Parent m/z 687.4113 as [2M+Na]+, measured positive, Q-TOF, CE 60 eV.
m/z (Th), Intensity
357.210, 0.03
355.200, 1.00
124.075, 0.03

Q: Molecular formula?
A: C19H28N2O3
Q: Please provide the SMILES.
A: Cc1ccc(C2(CNC(=O)NCC3(O)CCC3)CCOCC2)cc1
